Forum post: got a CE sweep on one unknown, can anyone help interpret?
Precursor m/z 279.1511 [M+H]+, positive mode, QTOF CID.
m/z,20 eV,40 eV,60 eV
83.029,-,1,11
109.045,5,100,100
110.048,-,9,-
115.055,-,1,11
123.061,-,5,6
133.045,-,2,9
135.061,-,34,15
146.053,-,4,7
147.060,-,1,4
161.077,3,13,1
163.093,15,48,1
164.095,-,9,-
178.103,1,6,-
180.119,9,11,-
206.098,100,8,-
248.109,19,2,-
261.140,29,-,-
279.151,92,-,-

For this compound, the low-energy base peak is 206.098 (C12H13FNO+) and the high-energy base peak is 109.045 (C7H6F+).
1. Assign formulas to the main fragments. 261.140 C15H18FN2O+; 248.109 C14H15FNO2+; 206.098 C12H13FNO+; 180.119 C11H15FN+; 163.093 C11H12F+; 161.077 C11H10F+; 135.061 C9H8F+; 115.055 C9H7+
2. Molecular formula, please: C15H19FN2O2
3. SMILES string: CNC(=O)CC(=O)N1CCC(Cc2ccc(F)cc2)C1
